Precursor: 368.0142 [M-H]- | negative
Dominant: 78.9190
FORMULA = C15H16BrNO5
FRAGMENTS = 78.9190 Br-
SMILES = O=C(O)C1CCCN(C(=O)c2cc(Br)c3c(c2)OCCO3)C1
INSTRUMENT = Bruker timsTOF Pro 2
COLLISION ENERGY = 60 eV
CCS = 182.6
